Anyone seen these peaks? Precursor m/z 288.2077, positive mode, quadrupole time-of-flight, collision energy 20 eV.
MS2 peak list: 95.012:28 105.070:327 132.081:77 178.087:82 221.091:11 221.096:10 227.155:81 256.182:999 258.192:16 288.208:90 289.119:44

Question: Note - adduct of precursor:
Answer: [M+H]+
Question: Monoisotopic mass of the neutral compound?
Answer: 287.1998
Question: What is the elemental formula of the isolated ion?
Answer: C17H26N3O+
Question: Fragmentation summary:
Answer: 256.182 C16H22N3+, 227.155 C15H19N2+, 132.081 C9H10N+, 105.070 C8H9+
Question: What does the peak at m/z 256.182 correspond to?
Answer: C16H22N3+
Question: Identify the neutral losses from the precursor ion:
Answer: CH4O (methanol) to 256.182
Question: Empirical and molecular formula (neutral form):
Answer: C17H25N3O
Question: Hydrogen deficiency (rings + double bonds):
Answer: 7
Question: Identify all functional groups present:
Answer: methoxy; secondary amine; benzene ring; pyrazole
Question: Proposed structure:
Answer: COCc1cccc(CNCc2c[nH]nc2C(C)(C)C)c1
